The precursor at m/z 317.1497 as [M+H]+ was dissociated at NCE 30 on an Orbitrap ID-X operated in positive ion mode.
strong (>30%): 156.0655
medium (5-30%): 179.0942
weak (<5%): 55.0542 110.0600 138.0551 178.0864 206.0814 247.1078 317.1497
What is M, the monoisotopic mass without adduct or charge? 316.1423
Which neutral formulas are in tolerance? C17H20N2O4 (+0.4 ppm), C14H21FN2O5 (-3.2 ppm), C10H17F5N6 (-3.4 ppm); 23 CHNOPSFCl formulas within 5 ppm
Which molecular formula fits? C17H20N2O4
Annotated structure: CCCc1nc(C(=O)N2CC(C)Oc3ccc(OC)cc32)co1
